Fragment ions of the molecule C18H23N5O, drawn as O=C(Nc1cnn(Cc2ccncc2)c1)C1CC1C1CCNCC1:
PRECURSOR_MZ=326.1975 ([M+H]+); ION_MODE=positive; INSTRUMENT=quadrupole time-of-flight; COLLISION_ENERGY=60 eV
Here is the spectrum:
93.0571	100 (C6H7N+)
92.0494	96 (C6H6N+)
80.0495	64 (C5H6N+)
96.0561	28 (C4H6N3+)
108.0807	27 (C7H10N+)
79.0540	23 (C6H7+)
110.0964	22 (C7H12N+)
158.0709	22 (C9H8N3+)
77.0382	21 (C6H5+)
82.0647	20 (C5H8N+)
131.0612	20
96.0806	19 (C6H10N+)
95.0855	18 (C7H11+)
81.0696	15 (C6H9+)
91.0545	15 (C7H7+)
CCS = 174.8
